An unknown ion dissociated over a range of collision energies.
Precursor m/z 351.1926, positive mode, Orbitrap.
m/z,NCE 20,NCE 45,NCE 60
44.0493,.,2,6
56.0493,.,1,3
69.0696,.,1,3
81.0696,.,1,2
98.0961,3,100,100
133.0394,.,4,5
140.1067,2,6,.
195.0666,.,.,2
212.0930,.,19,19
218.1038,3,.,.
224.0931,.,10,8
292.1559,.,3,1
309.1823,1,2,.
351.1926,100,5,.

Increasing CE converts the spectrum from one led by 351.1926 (C19H23N6O+) to one led by 98.0961 (C6H12N+).
Give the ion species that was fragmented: [M+H]+. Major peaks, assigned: 212.0930 C11H10N5+, 98.0961 C6H12N+. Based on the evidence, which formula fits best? C19H22N6O. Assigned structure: C(Nc1ncnc2c1ncn2-c1ccccc1)C1CCN(C(C)=O)CC1.
